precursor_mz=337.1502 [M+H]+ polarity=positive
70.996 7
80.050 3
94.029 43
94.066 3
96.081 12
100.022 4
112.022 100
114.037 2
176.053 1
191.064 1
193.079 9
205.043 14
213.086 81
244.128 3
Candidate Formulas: C11H16F4N8 (-1.4 ppm), C16H21FN4OS (+2.7 ppm), C10H21ClF4N6 (-6.9 ppm); 49 CHNOPSFCl formulas within 10 ppm
Formula: C16H21FN4OS
Smiles: Cc1nc(CN2CC(F)CC2CN(C)C(=O)c2cc[nH]c2)cs1
Instrument: Bruker timsTOF Pro 2
Collision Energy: 40 eV
Ccs: 175.3
